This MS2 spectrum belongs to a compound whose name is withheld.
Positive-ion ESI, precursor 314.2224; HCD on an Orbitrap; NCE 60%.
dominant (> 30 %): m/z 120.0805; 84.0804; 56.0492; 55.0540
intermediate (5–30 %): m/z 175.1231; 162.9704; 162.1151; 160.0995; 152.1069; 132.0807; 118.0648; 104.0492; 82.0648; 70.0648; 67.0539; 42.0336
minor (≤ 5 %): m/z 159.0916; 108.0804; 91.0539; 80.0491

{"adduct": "[M+H]+", "formula": "C19H27N3O", "smiles": "c1ccc(N2CCN(CC#CCOC3CCNCC3)CC2)cc1", "name": "1-phenyl-4-[4-(piperidin-4-yloxy)but-2-yn-1-yl]piperazine"}
